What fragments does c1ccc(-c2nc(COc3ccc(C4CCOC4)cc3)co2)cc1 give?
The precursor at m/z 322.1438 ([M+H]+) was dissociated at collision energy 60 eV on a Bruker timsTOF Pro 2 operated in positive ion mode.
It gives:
77.039:0.22
102.047:0.02
103.055:1.00
130.065:0.07
Ion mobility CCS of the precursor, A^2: 176.8
